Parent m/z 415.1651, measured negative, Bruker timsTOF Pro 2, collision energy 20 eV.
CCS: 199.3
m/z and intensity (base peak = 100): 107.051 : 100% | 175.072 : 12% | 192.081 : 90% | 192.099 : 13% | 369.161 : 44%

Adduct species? [M+HCOO]-
Note: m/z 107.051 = C7H7O-
Which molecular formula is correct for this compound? C16H26N4O4S
Structure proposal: c1cc(C)cc(OCCNC(=O)N2CCN(S(=O)(=O)N(C)C)CC2)c1
